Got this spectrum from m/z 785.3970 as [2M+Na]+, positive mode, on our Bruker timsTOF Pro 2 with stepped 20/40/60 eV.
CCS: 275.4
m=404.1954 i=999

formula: C22H27N3O3
rdbe: 11
smiles: CC(NC(=O)N1CCN(C(=O)c2cccc3ccccc23)CC1)C1CCCO1
